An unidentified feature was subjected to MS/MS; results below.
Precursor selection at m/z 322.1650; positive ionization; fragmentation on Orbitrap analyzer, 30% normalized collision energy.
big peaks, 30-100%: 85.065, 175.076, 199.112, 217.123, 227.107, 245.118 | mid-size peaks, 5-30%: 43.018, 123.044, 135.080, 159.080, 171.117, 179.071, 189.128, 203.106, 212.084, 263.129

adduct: [M+NH4]+
formula: C17H20O5
class: Organoheterocyclic compounds / Naphthofurans
smiles: CC(=O)OC1c2c(C)coc2C(=O)C23OC2CCC(C)C13C
name: 1,10-Epoxydecompositin
